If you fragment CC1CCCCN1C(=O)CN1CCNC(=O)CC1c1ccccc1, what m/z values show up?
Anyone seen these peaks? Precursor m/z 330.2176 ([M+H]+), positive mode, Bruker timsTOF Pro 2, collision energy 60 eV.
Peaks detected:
103.055,100 = C8H7+|131.050,76 = C9H7O+|99.056,29 = C4H7N2O+|77.039,15 = C6H5+|174.092,14 = C11H12NO+|100.112,12 = C6H14N+|112.112,5 = C7H14N+|70.029,5 = C3H4NO+|130.066,4 = C9H8N+|105.070,4 = C8H9+|185.108,3 = C12H13N2+|83.086,2 = C6H11+
CCS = 180.6
